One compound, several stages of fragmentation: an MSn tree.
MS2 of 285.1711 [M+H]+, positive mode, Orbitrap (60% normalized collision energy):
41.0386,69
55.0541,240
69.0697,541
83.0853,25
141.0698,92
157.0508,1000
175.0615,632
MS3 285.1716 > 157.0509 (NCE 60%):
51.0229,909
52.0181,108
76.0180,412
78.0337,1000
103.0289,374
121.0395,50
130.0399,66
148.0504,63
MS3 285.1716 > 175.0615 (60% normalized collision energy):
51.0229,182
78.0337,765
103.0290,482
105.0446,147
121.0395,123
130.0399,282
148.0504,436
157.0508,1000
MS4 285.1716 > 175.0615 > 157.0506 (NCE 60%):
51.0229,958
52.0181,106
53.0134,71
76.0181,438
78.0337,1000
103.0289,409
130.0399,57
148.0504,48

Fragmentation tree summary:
C16H21N4O+ -(C8H16O)-> C8H5N4+
C16H21N4O+ -(C8H14)-> C8H7N4O+ -(H2O)-> C8H5N4+
Question: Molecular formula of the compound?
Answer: C16H20N4O
Question: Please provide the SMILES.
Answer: N#Cc1ncc2cc(CO)n(CCC3CCCCC3)c2n1
